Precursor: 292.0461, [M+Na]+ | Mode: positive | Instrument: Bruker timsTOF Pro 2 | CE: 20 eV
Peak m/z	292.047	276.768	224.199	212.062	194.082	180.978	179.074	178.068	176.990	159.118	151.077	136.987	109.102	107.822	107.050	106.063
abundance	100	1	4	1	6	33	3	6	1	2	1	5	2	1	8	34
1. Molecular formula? C11H12ClN3O3
2. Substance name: 1-(5-chloropyrimidine-4-amido)cyclopentane-1-carboxylic acid
3. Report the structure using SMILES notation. O=C(NC1(C(=O)O)CCCC1)c1ncncc1Cl
